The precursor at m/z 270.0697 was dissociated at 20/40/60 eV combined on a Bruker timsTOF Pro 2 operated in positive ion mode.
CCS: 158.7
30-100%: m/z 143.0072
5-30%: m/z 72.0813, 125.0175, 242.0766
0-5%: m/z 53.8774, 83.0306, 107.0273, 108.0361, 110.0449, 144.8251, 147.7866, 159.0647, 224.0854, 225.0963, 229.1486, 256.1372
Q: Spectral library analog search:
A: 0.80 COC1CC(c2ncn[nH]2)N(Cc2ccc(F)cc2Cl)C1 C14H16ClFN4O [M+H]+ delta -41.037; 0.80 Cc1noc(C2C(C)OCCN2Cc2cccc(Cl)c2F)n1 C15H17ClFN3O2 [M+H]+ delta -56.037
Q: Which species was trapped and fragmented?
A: [M+H-H2O]+
Q: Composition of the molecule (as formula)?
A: C13H15ClFNO3
Q: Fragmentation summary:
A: 242.0766 C12H14ClFNO+; 143.0072 C7H5ClF+; 72.0813 C4H10N+
Q: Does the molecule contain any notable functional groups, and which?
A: carboxylic acid, amide, benzene ring, aryl fluoride, aryl chloride
Q: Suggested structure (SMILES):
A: CC(C)(CNC(=O)Cc1c(F)cccc1Cl)C(=O)O
